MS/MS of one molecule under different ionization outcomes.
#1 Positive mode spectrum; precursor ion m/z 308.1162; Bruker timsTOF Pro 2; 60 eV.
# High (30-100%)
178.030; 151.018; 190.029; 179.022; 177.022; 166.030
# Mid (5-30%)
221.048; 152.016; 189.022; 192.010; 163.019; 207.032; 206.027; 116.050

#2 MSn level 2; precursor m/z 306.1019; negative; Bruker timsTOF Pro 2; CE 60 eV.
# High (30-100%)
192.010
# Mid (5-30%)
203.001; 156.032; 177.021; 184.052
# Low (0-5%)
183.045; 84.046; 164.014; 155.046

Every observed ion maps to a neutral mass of 307.1089 from 308.1162 as [M+H]+; 307.1092 from 306.1019 as [M-H]-.
formula: C15H18ClN3O2
fragments: from the [M-H]- precursor, 203.001 C10H4ClN2O-; 177.021 C9H6ClN2-; 84.046 C4H6NO-
smiles: COc1ccc2ncc(Cl)c(NCC(C)(C)C(N)=O)c2c1
